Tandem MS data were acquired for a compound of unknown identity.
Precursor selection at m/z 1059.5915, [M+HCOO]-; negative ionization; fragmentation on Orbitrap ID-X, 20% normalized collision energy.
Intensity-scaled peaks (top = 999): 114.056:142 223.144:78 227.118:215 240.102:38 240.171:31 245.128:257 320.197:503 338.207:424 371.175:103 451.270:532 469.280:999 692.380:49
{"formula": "C58H78N8O8", "smiles": "c1cccc2c1C(NC(=O)C1CCCN1C(=O)C(NC(=O)C(C)NC)C1CCCCC1)C(OCC#CC#CCOC1Cc3ccccc3C1NC(=O)C1CCCN1C(=O)C(NC(=O)C(C)NC)C1CCCCC1)C2"}
